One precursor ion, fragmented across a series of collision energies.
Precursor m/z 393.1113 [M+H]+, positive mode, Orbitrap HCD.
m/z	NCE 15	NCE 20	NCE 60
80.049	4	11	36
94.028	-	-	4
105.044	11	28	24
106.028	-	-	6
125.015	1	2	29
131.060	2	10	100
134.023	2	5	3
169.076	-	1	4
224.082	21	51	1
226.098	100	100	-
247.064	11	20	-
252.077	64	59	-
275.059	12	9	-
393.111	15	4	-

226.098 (C13H12N3O+) dominates at low energy and 131.060 (C8H7N2+) at high energy.
1. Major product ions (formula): 252.077 C14H10N3O2+; 247.064 C13H12ClN2O+; 226.098 C13H12N3O+; 224.082 C13H10N3O+; 131.060 C8H7N2+; 125.015 C7H6Cl+; 105.044 C6H5N2+; 80.049 C5H6N+
2. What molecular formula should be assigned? C21H17ClN4O2
3. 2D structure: c1(-c2noc(Cn3cccc3C(=O)NCc3cccc(Cl)c3)n2)ccccc1
